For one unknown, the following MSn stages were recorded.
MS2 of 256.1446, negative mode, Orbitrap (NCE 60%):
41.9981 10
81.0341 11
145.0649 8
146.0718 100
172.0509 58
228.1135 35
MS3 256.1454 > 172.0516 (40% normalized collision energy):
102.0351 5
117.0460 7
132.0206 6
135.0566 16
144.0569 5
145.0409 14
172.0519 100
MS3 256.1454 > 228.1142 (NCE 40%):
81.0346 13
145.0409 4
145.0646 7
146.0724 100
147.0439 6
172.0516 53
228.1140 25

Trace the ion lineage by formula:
C15H18N3O- -(C6H12)-> C9H6N3O-
C15H18N3O- -(C2H4)-> C13H14N3O-
1. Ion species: [M-H]-
2. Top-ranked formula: C15H19N3O
3. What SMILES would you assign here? O=C(Nc1cnc2c(C)cccn12)C(C)C1CCC1
